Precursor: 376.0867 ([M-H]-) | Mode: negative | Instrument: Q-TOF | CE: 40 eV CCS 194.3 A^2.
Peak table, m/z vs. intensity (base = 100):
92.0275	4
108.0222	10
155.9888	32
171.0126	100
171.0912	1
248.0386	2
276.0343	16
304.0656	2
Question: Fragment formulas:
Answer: 171.0126 C7H7O3S-; 155.9888 C6H4O3S-; 108.0222 C6H4O2-
Question: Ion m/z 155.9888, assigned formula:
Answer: C6H4O3S-
Question: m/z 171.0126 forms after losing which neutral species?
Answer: C11H11NO3
Question: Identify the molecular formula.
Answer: C18H19NO6S
Question: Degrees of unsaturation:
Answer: 10
Question: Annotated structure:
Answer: CC(Oc1ccc(S(C)(=O)=O)cc1)C(=O)Nc1ccc2c(c1)OCCO2
